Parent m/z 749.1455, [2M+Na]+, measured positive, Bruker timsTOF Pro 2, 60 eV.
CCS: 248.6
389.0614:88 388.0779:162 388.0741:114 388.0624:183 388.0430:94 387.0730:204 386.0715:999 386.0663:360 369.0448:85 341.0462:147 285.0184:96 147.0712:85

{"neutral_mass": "363.0786", "formula": "C17H15ClFN3O3", "fragments": "341.0462 C16H12ClFN2NaO2+", "groups": "amide; benzene ring; pyridine; aryl fluoride; aryl chloride", "smiles": "NC(=O)C1(NC(=O)c2cn(C3CC3)c3cc(Cl)c(F)cc3c2=O)CC1"}
